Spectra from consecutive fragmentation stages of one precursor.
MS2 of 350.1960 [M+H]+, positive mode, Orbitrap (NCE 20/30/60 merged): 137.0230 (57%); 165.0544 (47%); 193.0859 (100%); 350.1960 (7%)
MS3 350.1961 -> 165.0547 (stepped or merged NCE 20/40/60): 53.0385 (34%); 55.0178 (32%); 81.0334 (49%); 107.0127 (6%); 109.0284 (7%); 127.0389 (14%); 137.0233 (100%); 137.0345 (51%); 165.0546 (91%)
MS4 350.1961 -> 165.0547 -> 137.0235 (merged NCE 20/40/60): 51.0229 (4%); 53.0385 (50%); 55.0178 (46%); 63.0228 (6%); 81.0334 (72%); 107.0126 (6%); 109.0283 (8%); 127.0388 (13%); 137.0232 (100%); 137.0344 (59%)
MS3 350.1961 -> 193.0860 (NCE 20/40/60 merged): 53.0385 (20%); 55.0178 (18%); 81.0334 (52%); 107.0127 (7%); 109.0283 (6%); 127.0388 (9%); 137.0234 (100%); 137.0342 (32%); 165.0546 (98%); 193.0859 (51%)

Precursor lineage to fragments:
C19H28NO5+ -(C10H19NO2)-> C9H9O3+ -(C2H4)-> C7H5O3+
C19H28NO5+ -(C8H15NO2)-> C11H13O3+
Formula	C19H27NO5
Smiles	CCOC(=O)C1CCCN(C(=O)c2ccc(OCC)c(OCC)c2)C1
